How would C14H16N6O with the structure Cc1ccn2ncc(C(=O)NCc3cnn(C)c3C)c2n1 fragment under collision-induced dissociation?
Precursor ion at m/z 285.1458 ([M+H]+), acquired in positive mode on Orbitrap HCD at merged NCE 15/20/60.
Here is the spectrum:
STRONG [above 30% of base peak]: 109.076 [C6H9N2+]
MEDIUM [5-30%]: 56.049, 97.076 [C5H9N2+], 160.050 [C8H6N3O+], 178.061
WEAK [below 5%]: 189.077 [C9H9N4O+]
